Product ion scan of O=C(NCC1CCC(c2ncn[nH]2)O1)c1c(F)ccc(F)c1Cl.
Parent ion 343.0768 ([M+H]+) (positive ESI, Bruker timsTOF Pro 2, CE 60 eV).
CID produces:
mz	height	assignment
80.051	0.04
92.051	0.04
96.057	0.02
96.985	0.08
98.036	0.03
107.061	0.04
108.057	0.08
112.013	0.04
122.072	0.02
134.072	0.10
146.982	0.51	C6H2ClF2+
174.978	1.00
